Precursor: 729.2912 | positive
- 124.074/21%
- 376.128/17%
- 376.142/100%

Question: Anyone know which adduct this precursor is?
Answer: [2M+Na]+
Question: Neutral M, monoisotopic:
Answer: 353.1506
Question: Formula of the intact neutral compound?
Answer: C17H24ClN3O3
Question: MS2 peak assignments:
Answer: 124.074 C5H11NNaO+
Question: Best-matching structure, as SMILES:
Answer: COC1CCN(C(=O)NCC2CN(c3ccc(Cl)cc3)CCO2)C1
Question: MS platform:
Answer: Bruker timsTOF Pro 2
Question: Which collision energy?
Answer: 60 eV
Question: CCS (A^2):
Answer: 273.2
